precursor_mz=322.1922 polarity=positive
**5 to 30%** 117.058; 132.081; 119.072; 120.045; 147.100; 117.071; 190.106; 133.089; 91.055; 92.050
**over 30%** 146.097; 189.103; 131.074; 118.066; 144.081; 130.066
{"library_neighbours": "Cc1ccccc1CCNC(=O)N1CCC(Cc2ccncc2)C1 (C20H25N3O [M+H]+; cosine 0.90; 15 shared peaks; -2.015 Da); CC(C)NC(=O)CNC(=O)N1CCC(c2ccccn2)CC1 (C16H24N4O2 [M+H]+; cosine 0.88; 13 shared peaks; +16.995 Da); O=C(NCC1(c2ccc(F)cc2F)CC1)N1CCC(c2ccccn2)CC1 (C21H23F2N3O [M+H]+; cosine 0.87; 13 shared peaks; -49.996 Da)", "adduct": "[M+H]+", "formula": "C20H23N3O", "groups": "urea, benzene ring, pyridine, pyrrolidine", "smiles": "O=C(NC1CC1c1ccccc1)N1CCC(Cc2ccncc2)C1", "instrument": "Bruker timsTOF Pro 2", "collision_energy": "40 eV", "ccs": "168.9"}
